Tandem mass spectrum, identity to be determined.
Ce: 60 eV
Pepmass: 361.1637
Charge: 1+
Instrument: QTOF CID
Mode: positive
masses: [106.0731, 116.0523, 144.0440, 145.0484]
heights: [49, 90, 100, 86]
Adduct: [M+Na]+
Formula: C19H22N4O2
Smiles: CCCn1cc(C(=O)N2CCCC2c2noc(C)n2)c2ccccc21
